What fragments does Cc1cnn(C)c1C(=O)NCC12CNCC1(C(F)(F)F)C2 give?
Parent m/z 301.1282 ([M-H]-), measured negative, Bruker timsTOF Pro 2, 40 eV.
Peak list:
95.0619, 100
185.0532, 79
117.0457, 51
157.0584, 43
118.0288, 38
68.0509, 35
110.0405, 31
145.0409, 30
281.1213, 26
150.0236, 23
158.0414, 23
137.0515, 22
170.0296, 22
165.0460, 22
90.0362, 19
108.0267, 15
Ion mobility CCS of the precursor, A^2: 166.4
